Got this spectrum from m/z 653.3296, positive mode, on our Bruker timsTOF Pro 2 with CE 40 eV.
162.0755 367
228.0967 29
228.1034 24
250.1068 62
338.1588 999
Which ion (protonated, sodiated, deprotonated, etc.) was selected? [2M+Na]+. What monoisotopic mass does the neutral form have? 315.1695. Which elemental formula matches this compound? C16H21N5O2. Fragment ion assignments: 338.1588 C16H21N5NaO2+; 250.1068 C12H13N5Na+; 162.0755 C5H9N5Na+. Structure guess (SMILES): CC(C)(C(=O)O)C(NCc1nnnn1C1CC1)c1ccccc1.
